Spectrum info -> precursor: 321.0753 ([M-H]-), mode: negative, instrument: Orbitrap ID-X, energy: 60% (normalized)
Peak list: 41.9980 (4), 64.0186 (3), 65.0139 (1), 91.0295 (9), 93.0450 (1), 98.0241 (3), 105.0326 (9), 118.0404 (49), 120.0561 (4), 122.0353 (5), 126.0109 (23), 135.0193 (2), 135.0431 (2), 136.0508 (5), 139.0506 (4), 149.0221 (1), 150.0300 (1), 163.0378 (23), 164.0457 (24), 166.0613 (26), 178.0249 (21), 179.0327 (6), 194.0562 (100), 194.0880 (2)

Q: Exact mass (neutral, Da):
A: 322.0833
Q: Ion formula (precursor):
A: C14H14ClN4O3-
Q: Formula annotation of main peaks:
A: 194.0562 C8H8N3O3-, 166.0613 C7H8N3O2-, 118.0404 C6H4N3-
Q: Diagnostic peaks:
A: 41.9980 = cyanate
Q: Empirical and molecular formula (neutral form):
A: C14H15ClN4O3
Q: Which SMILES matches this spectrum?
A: COCc1cc(=O)n(CC(=O)Nc2ccc(Cl)cc2)c(N)n1
Q: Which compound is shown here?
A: 2-[2-AMINO-4-(METHOXYMETHYL)-6-OXO-1,6-DIHYDROPYRIMIDIN-1-YL]-N-(4-CHLOROPHENYL)ACETAMIDE
